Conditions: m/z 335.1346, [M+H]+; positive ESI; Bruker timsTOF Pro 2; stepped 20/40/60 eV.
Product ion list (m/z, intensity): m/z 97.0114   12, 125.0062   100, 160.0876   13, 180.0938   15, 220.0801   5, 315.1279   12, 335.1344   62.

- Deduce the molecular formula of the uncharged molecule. C16H19FN4OS
- Molecular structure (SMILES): Cc1cscc1C(=O)N(C)CC1CC(F)CN1c1cccnn1
